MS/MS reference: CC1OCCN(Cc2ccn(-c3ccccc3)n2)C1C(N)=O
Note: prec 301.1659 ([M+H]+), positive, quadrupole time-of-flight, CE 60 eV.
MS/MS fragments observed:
157.077 [90%] (C10H9N2+)
156.069 [16%] (C10H8N2+)
155.061 [10%] (C10H7N2+)
130.066 [100%]
128.050 [13%] (C9H6N+)
117.058 [83%]
116.050 [54%]
104.052 [16%]
103.055 [37%]
90.047 [13%]
89.039 [15%]
77.040 [75%] (C6H5+)
